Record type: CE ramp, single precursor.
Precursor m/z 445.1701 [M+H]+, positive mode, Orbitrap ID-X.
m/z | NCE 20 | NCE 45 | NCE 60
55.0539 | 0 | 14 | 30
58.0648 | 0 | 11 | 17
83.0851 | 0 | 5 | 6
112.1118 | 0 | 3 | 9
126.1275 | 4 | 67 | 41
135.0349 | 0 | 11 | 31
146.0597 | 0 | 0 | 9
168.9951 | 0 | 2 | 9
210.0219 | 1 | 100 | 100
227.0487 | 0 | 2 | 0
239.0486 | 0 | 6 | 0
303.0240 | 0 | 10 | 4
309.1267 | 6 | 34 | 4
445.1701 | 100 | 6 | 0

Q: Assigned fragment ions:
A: 135.0349 C7H4FN2+, 126.1275 C8H16N+, 58.0648 C3H8N+, 55.0539 C4H7+
Q: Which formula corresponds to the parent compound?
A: C22H25FN4O3S
Q: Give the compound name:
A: 2-[3-(4-FLUOROPHENYL)-1,2,4-OXADIAZOL-5-YL]-N-[2-(2-METHYLPIPERIDIN-1-YL)ETHYL]BENZENE-1-SULFONAMIDE
Q: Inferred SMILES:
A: CC1CCCCN1CCNS(=O)(=O)c1ccccc1-c1nc(-c2ccc(F)cc2)no1
